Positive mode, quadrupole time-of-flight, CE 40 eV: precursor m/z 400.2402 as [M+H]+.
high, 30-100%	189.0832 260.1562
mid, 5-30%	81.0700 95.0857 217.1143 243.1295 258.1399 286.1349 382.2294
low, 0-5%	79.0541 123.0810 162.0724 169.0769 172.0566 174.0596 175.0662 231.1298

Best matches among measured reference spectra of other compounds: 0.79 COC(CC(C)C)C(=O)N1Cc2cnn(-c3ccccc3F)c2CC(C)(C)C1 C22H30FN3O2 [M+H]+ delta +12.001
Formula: C23H30FN3O2
Main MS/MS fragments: 382.2294 C23H29FN3O+; 260.1562 C15H19FN3+; 189.0832 C11H10FN2+
Propose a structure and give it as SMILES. CC1(C)Cc2c(cnn2-c2ccc(F)cc2)CN(C(=O)CC2CCCCC2O)C1
